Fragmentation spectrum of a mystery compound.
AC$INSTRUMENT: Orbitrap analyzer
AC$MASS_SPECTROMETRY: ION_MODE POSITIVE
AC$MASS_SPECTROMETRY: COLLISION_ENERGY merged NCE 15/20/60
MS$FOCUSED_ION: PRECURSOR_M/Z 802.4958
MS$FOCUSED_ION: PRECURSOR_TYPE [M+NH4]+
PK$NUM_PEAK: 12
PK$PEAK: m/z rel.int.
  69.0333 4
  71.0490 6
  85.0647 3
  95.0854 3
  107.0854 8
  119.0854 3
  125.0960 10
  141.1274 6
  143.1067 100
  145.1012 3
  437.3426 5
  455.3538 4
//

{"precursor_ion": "C41H72NO14+", "formula": "C41H68O14", "class": "Steroids and steroid derivatives / Steroidal glycosides", "groups": "alcohol, glycoside, steroid-type tetracycle", "smiles": "CC(C)(O)C1CCC(C)(C2C(O)CC3(C)C4CC(O)C5C(C)(C)C(OC6OCC(O)C(O)C6OC6OC(CO)C(O)C(O)C6O)CCC56CC46CCC23C)O1", "name": "Astragaloside III"}
